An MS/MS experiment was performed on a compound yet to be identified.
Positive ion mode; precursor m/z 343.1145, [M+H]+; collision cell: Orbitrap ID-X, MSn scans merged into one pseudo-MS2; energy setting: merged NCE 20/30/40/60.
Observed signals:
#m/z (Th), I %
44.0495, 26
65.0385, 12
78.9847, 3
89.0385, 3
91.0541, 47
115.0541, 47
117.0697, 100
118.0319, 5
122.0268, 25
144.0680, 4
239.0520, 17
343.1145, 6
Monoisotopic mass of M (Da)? 342.1072. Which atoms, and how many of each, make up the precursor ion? C15H23N2O3S2+. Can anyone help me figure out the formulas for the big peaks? 117.0697 C9H9+; 115.0541 C9H7+; 91.0541 C7H7+. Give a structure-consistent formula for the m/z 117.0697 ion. C9H9+. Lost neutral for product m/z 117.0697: C6H14N2O3S2. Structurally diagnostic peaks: 91.0541 = benzyl/tropylium. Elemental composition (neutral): C15H22N2O3S2. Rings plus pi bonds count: 6. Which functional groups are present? amide, sulfonamide, thioether, benzene ring. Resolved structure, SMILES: CN(CC(=O)N1CCSC(c2ccccc2)CC1)S(C)(=O)=O.
